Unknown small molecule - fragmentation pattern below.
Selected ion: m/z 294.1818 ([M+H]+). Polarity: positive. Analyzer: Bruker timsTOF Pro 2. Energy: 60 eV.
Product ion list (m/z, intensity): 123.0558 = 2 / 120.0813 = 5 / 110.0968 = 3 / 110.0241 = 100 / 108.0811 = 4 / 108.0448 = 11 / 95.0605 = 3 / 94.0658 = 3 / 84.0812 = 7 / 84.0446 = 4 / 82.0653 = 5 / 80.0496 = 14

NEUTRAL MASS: 293.1739
PRECURSOR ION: C15H24N3O3+
FORMULA: C15H23N3O3
RDBE: 6
GROUPS: amide, methoxy, tertiary amine, pyrrolidine
SMILES: COC1CC(CN2CCCC2)N(C(=O)c2cc(C)on2)C1
